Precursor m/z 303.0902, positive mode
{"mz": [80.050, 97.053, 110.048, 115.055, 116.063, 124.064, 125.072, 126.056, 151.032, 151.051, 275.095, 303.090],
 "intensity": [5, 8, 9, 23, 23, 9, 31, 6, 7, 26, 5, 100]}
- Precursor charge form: [M+H]+
- Candidate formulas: C16H15ClN2O2 (+2.4 ppm), C15H20Cl2O2 (-3.7 ppm), C11H12F6N2O (-8.1 ppm); 54 CHNOPSFCl formulas within 10 ppm
- What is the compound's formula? C16H15ClN2O2
- Peak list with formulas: 151.051 C7H7N2O2+; 125.072 C6H9N2O+; 124.064 C6H8N2O+; 116.063 C9H8+; 115.055 C9H7+
- To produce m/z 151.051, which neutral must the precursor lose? C9H9Cl
- Write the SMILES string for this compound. Cn1cc(NC(=O)C2(c3cccc(Cl)c3)CC2)ccc1=O
- Which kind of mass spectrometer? Bruker timsTOF Pro 2
- Collision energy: 20/40/60 eV combined
- Collision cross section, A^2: 176.4
